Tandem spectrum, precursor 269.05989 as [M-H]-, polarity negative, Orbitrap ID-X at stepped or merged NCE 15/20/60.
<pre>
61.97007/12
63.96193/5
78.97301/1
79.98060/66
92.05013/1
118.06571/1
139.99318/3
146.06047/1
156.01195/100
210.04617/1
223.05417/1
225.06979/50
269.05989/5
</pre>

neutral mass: 270.0674
formula: C11H14N2O4S
fragments: 225.06979 C10H13N2O2S-, 156.01195 C6H6NO2S-, 139.99318 C6H4O2S-, 79.98060 H2NO2S-, 63.96193 O2S-, 61.97007 NOS-
neutral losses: CO2 (carbon dioxide) to 225.06979
rdbe: 6
smiles: CN(CC=C)c1ccc(S(N)(=O)=O)cc1C(=O)O
